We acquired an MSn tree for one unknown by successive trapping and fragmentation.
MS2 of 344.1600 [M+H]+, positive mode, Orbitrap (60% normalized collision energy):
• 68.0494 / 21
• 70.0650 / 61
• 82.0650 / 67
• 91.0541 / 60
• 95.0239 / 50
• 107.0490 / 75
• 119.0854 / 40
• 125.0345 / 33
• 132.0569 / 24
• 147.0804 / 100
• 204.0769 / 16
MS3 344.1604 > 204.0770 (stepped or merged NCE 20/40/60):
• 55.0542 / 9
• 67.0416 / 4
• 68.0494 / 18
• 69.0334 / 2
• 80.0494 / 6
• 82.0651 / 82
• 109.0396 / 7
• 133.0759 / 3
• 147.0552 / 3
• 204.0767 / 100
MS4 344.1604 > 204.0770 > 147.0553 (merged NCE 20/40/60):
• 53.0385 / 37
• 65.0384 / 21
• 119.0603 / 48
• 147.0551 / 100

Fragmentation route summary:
C18H22N3O4+ -(C8H12O2)-> C10H10N3O2+ -(C2H3NO)-> C8H7N2O+
{"formula": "C18H21N3O4", "smiles": "CCOc1ccc(C2CCCN2C(=O)Cn2ccc(C(=O)O)n2)cc1"}
